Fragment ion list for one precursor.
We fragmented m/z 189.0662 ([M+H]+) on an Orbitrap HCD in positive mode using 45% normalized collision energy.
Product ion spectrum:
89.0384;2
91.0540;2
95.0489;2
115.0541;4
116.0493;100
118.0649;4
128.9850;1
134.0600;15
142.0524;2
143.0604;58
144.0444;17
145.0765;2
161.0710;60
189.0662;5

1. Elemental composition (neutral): C10H8N2O2
2. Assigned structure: O=C(O)c1ccccc1-c1ncc[nH]1
3. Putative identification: 2-(1H-imidazol-2-yl)benzoic acid
